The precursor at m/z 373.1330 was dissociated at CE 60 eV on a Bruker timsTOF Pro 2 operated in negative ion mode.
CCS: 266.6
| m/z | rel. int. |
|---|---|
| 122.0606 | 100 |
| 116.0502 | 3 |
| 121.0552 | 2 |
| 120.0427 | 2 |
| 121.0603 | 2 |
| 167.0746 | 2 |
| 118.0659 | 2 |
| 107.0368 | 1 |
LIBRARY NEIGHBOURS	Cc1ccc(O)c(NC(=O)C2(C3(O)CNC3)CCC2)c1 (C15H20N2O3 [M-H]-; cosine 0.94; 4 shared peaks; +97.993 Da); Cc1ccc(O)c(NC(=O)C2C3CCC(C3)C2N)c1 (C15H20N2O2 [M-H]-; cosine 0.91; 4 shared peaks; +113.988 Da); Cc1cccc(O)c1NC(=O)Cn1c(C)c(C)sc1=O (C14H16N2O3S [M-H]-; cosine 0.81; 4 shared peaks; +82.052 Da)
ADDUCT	[M+Cl]-
FORMULA	C20H22N2O3
FRAGMENTS	122.0606 C7H8NO-; 116.0502 C8H6N-
NAME	3-(1-acetyl-2,3-dihydro-1H-indol-3-yl)-N-(2-hydroxy-5-methylphenyl)propanamide
SMILES	c1cc(O)c(NC(=O)CCC2CN(C(C)=O)c3ccccc32)cc1C
